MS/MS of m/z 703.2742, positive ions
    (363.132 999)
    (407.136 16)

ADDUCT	[2M+Na]+
FORMULA	C19H20N2O4
INSTRUMENT	Bruker timsTOF Pro 2
COLLISION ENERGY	40 eV
CCS	255.7
